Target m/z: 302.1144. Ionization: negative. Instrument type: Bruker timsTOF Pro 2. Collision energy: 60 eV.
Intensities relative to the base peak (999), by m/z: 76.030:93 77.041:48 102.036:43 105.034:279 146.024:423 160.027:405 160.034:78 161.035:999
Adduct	[M-H]-
Formula	C15H17N3O4
Precursor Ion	C15H16N3O4-
Rdbe	9
Groups	amide; benzene ring
Smiles	O=C(Cn1[nH]c(=O)c2ccccc2c1=O)NCC1CCOC1
